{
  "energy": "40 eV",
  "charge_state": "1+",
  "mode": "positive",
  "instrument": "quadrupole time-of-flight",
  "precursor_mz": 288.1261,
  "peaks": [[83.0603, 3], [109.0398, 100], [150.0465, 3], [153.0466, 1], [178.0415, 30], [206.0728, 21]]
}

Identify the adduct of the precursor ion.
[M+H]+
Formula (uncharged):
C14H14FN5O
Give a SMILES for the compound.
CCn1c(NC(=O)c2ccnn2C)nc2cc(F)ccc21
